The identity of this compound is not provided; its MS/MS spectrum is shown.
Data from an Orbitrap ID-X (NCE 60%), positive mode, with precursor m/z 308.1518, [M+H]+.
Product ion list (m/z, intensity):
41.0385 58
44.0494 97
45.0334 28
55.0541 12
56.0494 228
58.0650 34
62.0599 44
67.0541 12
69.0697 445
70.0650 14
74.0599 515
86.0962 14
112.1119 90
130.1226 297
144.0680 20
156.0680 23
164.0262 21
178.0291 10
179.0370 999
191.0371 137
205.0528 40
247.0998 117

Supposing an [M+H]+ ion, M works out to 308.1518 - 1.0073 = 307.1445 Da.
Neutral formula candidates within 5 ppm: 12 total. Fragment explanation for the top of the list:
C14H18FN5O2 +0.2 ppm, 68%
C15H22N3O2P -1.4 ppm, 100%
C16H22ClN3O -2.0 ppm, 100%
C13H25NO5S -2.7 ppm, 98%
C11H19F2N5O3 -3.5 ppm, 100%
Candidates C16H22ClN3O and C15H22N3O2P explain the spectrum equally; C16H22ClN3O is correct (-2.0 ppm, RDBE 7).
Going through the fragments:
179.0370 C9H8ClN2+, loss of C7H15NO
130.1226 C7H16NO+, loss of C9H7ClN2
74.0599 C3H8NO+, loss of C13H15ClN2
69.0697 C5H9+, loss of C11H14ClN3O
56.0494 C3H6N+, loss of C13H17ClN2O
Portions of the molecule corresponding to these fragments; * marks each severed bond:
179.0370 *Nc1ccnc2cc(Cl)ccc12
130.1226 *C(C)CCCNCCO
74.0599 *CNCCO
69.0697 *CCCC(*)C
Output: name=Cletoquine; formula=C16H22ClN3O; smiles=CC(CCCNCCO)Nc1ccnc2cc(Cl)ccc12
